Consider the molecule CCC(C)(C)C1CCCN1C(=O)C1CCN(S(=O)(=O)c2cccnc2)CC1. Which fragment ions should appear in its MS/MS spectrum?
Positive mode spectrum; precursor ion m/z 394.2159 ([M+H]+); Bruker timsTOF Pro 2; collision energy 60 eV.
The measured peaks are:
strong (>30%): 78.034 82.065
medium (5-30%): 141.996 171.022 225.069 69.070 83.086 80.049
weak (<5%): 142.159 112.076 84.081 144.012
CCS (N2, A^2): 193.7
